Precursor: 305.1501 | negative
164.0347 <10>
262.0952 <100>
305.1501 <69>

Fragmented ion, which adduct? [M-H]-. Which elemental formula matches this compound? C16H22N2O4. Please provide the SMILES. COc1cc(NC(=O)C2CCCC(=O)N2)ccc1OC(C)C. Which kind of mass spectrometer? Orbitrap ID-X. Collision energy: 20% (normalized).
